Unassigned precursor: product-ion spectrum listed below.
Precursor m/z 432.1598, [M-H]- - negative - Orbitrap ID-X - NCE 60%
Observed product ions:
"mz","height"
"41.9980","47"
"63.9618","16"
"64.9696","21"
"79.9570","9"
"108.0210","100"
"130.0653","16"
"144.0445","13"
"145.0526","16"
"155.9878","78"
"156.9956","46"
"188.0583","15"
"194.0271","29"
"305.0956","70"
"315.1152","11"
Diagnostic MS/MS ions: 41.9980 = cyanate. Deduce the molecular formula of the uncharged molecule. C21H27N3O5S. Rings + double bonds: 10. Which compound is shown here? N-[4-(3-{[2-(CYCLOHEX-1-EN-1-YL)ETHYL]SULFAMOYL}-4-METHOXYPHENYL)-3-METHYL-1,2-OXAZOL-5-YL]ACETAMIDE. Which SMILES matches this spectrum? COc1ccc(-c2c(C)noc2NC(C)=O)cc1S(=O)(=O)NCCC1=CCCCC1.
